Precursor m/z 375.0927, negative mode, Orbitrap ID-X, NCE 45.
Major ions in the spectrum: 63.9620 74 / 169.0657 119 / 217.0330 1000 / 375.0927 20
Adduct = [M-H]-
Neutral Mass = 376.0994
Candidate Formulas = C20H16N4O2S (+1.5 ppm), C12H20F4N4OS2 (-4.0 ppm), C16H22Cl2F4O (+4.2 ppm), C15H22ClF4O2P (+4.7 ppm); 72 CHNOPSFCl formulas within 5 ppm
Formula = C20H16N4O2S
Fragments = 217.0330 C12H9O2S-; 63.9620 O2S-
Smiles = O=S(=O)(Nc1cc(-c2cccnc2)[nH]n1)c1cccc(-c2ccccc2)c1
